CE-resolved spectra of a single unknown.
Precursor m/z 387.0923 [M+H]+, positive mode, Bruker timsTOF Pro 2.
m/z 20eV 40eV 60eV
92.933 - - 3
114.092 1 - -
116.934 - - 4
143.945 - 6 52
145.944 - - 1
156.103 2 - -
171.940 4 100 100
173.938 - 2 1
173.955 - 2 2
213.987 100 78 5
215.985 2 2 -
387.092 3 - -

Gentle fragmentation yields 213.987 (C8H9BrNO+) as the main ion, while stronger fragmentation makes 171.940 (C5H3BrNO+) the main ion.
fragments: 213.987 C8H9BrNO+; 171.940 C5H3BrNO+; 143.945 C4H3BrN+
formula: C16H23BrN2O4
name: 3-{1-[4-bromo-1-(propan-2-yl)-1H-pyrrol-2-yl]-N-(oxan-4-yl)formamido}propanoic acid
smiles: CC(C)n1cc(Br)cc1C(=O)N(CCC(=O)O)C1CCOCC1
